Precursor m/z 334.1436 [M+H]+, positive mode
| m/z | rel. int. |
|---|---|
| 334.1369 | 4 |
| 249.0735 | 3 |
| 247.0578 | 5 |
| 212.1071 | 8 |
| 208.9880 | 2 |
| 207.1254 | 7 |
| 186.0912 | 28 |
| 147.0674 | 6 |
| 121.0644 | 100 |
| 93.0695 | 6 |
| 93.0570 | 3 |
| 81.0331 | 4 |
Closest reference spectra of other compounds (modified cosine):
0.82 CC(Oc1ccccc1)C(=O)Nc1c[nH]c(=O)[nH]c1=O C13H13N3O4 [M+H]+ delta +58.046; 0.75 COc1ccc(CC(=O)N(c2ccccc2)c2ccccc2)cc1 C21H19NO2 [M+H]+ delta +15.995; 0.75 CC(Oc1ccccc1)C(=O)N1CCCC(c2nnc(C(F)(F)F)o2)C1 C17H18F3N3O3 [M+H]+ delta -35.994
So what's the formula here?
C21H19NO3
Label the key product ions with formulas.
212.1071 C14H14NO+, 186.0912 C12H12NO+, 121.0644 C8H9O+
Sum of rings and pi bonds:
13
What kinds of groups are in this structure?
amide; benzene ring
Structure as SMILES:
CC(Oc1ccccc1)C(=O)Nc1ccccc1Oc1ccccc1
MS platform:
Orbitrap ID-X
CE:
NCE 30
